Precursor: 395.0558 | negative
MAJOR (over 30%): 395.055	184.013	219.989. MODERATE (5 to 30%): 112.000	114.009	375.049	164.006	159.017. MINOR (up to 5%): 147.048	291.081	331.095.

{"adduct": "[M-H]-", "neutral_mass": "396.0635", "formula": "C14H16ClF3N4O2S", "smiles": "O=S(=O)(CCC1CCC1)NCc1nnc2c(Cl)cc(C(F)(F)F)cn12", "instrument": "Bruker timsTOF Pro 2", "collision_energy": "20/40/60 eV combined", "ccs": "184.8"}
